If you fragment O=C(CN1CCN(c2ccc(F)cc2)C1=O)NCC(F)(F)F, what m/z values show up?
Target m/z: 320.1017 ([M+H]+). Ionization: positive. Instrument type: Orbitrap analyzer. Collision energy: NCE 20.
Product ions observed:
m/z intensidad asignación
112.1118 8
193.0771 100 C10H10FN2O+
221.0722 22 C11H10FN2O2+
320.1008 7 C13H14F4N3O2+
